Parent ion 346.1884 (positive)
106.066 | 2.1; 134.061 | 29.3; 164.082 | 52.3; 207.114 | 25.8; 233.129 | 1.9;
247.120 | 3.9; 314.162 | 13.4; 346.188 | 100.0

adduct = [M+H]+
formula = C17H23N5O3
smiles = CCc1cncc(C(=O)N2CC(OC)CC2c2n[nH]c(=O)n2CC)c1
instrument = Bruker timsTOF Pro 2
collision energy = 20 eV
ccs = 181.4
